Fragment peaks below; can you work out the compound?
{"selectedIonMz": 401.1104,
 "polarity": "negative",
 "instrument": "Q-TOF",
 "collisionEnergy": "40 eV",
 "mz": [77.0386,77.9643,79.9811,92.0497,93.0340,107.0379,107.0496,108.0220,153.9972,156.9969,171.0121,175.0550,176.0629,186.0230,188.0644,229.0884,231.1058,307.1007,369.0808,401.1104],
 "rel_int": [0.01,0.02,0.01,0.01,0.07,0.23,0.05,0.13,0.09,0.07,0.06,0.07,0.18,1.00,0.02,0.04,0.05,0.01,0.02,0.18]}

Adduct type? [M-H]-
Assign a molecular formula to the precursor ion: C19H18FN4O3S-
Can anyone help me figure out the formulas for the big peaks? 186.0230 C7H8NO3S-; 176.0629 C9H7FN3-; 156.9969 C6H5O3S-; 153.9972 C6H4NO2S-; 93.0340 C6H5O-
Which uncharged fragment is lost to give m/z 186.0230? C12H10FN3
Based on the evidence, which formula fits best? C19H19FN4O3S
Q: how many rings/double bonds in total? 12
Functional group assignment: methoxy; sulfonamide; benzene ring; aryl fluoride
Putative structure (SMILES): COc1ccccc1S(=O)(=O)NC1CCc2nnc(-c3ccc(F)cc3)n2C1
